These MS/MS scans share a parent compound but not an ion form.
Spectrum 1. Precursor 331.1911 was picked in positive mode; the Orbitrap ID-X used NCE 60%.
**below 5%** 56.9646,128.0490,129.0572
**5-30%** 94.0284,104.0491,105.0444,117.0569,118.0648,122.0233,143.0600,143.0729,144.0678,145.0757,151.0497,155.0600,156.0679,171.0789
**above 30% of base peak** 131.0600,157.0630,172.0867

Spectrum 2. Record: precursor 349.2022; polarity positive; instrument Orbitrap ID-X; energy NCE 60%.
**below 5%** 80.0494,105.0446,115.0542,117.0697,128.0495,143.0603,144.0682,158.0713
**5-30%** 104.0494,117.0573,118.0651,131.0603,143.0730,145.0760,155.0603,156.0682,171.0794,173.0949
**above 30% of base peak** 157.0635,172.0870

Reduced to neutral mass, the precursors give 348.1944 from 331.1911 as [M+H-H2O]+; 348.1949 from 349.2022 as [M+H]+.
Anyone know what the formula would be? C21H24N4O. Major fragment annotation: from the [M+H]+ precursor, 172.0870 C10H10N3+; 157.0635 C9H7N3+; 156.0682 C10H8N2+; 155.0603 C10H7N2+; 104.0494 C7H6N+. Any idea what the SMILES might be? Cn1cc(CNCC2(O)CCCc3ccccc32)c(-c2ccncc2)n1.
